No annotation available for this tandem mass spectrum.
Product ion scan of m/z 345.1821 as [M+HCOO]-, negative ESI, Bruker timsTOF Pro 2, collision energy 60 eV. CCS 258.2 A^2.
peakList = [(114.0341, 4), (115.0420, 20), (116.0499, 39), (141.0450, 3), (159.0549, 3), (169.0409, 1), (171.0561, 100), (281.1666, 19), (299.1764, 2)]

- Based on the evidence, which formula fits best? C18H24N2O2
- Which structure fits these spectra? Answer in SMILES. O=C(NCC1(CCO)CCCCC1)c1ccc2cc[nH]c2c1
